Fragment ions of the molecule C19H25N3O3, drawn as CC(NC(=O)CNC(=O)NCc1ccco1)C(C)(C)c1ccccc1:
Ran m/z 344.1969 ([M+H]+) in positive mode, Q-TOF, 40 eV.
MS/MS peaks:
69.0701 -> 29, 75.0553 -> 153, 81.0336 -> 410, 91.0546 -> 999, 101.0349 -> 27, 105.0704 -> 931, 147.1175 -> 245, 221.1640 -> 32
CCS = 185.0
